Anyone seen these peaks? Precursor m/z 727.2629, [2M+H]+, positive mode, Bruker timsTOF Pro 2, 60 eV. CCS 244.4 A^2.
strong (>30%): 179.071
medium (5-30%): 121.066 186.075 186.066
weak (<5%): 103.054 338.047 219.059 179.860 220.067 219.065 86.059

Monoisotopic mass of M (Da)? 363.1282. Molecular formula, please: C19H19F2NO4. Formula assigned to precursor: C38H39F4N2O8+. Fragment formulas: 103.054 C8H7+. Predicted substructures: carboxylic acid; amide; benzene ring; aryl fluoride. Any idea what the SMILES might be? CC(NC(=O)C(C)c1c(F)cccc1F)c1ccc(OCC(=O)O)cc1.
